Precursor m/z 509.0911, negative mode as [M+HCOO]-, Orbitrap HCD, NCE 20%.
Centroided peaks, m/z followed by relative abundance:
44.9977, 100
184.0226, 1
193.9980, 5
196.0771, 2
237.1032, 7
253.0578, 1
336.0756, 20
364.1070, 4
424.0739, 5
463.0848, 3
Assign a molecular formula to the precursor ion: C22H17F4N4O4S-. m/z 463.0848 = C21H15F4N4O2S-. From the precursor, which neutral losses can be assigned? CH2O2 (formic acid from the adduct) to 463.0848. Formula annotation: C21H16F4N4O2S. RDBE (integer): 14. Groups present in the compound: amide, lactam, aniline nitrogen, nitrile, benzene ring, trifluoromethyl, aryl fluoride. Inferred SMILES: CNC(=O)c1ccc(N2C(=S)N(c3ccc(C#N)c(C(F)(F)F)c3)C(=O)C2(C)C)cc1F. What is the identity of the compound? Enzalutamide.
